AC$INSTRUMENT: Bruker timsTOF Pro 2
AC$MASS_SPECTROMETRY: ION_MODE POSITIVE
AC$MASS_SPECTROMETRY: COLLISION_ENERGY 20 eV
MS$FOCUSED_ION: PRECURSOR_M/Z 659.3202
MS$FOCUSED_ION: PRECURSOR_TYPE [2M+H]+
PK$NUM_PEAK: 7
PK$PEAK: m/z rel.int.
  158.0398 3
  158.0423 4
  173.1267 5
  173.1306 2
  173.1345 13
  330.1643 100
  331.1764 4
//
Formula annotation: C18H23N3OS. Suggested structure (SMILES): c1(C)cccc(C2CCCCN2C(=O)c2csc(CN)n2)c1C. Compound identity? 1-{4-[2-(2,3-dimethylphenyl)piperidine-1-carbonyl]-1,3-thiazol-2-yl}methanamine.
